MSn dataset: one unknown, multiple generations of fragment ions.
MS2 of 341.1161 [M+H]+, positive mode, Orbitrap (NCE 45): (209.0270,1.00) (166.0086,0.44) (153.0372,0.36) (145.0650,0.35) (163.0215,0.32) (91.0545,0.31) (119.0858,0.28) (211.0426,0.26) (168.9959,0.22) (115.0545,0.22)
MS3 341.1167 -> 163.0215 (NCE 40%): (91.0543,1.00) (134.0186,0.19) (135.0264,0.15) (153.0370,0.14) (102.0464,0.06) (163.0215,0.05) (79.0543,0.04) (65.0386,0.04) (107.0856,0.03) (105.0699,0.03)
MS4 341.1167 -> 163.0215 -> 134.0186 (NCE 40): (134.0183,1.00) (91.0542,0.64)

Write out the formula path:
C15H21N2O5S+ -(C6H14N2O4)-> C9H7OS+ -(CHO)-> C8H6S+
FORMULA: C15H20N2O5S
SMILES: CC(C)c1ccc(C(=O)O)cc1S(=O)(=O)N1CCNC(=O)CC1
